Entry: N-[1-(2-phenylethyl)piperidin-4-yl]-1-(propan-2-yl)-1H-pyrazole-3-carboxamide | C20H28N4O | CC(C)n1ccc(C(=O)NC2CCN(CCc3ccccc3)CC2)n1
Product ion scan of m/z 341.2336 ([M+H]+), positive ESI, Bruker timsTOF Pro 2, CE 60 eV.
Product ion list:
intense (over 30%): m/z 105.0707 [C8H9+]
moderate (5 to 30%): m/z 95.0246 [C4H3N2O+] / 79.0545 [C6H7+] / 103.0550 [C8H7+] / 77.0390 [C6H5+]
faint (up to 5%): m/z 137.0722 [C7H9N2O+] / 188.1442 [C13H18N+]
CCS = 188.8
